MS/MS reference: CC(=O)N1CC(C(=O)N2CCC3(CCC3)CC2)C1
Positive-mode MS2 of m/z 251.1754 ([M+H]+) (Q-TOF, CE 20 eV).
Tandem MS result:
tall [30-100%]:
138.128
medium [5-30%]:
210.149 251.176 180.139
short [0-5%]:
152.107
